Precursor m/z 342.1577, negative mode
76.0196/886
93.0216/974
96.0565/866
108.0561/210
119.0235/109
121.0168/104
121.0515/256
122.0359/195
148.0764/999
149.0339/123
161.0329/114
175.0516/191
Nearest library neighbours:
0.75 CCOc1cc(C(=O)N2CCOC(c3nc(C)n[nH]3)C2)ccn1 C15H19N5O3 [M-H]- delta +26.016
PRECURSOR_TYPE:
[M-H]-
Formulas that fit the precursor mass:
C17H21N5O3 (+1.6 ppm), C17H21F4N3 (-6.4 ppm), C17H24ClF2N3 (+6.7 ppm); 42 CHNOPSFCl formulas within 10 ppm
Write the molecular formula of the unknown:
C17H21N5O3
Elemental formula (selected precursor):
C17H20N5O3-
Product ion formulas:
148.0764 C9H10NO-; 96.0565 C4H6N3-; 76.0196 C5H2N-
Annotated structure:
Cc1n[nH]c(C2CN(C(=O)c3ccc(OCC4CC4)nc3)CCO2)n1
Which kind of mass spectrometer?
Bruker timsTOF Pro 2
Collision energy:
60 eV
CCS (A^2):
189.6
